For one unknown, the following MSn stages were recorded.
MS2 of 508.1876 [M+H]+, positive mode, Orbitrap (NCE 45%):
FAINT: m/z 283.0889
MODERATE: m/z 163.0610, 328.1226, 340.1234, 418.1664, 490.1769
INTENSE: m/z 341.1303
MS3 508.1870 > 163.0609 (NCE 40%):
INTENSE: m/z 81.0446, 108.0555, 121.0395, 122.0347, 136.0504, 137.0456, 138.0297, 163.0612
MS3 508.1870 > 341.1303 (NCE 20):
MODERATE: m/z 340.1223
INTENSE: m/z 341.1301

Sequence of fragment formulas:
C23H26N9O3S+ -(C16H19N5O2S)-> C7H7N4O+
- Predicted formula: C23H25N9O3S
- Give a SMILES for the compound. CNc1ccc(-c2nc(N3CCOCC3)c3sc(CN(C)c4ncc(C(=O)NO)cn4)cc3n2)cn1
